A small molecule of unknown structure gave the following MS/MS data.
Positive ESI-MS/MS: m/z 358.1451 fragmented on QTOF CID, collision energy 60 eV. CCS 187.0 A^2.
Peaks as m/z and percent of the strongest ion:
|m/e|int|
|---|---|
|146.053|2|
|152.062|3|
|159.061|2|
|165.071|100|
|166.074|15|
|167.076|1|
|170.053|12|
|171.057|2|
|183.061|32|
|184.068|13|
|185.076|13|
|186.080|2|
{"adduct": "[M+H]+", "formula": "C20H20FNO4", "smiles": "CC1CC(C(=O)NC(c2ccccc2)c2ccc(F)cc2)OC1C(=O)O"}
